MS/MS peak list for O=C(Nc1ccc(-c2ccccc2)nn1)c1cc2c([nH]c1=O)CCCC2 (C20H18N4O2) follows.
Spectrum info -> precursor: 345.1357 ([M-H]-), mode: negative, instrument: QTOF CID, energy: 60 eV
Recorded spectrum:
mass  Int. %  assignment
91.0549  2
115.0548  6
120.0464  3  C7H6NO-
140.0505  3  C10H6N-
142.0661  23
146.0606  3  C9H8NO-
148.0760  9  C9H10NO-
170.0725  100  C10H8N3-
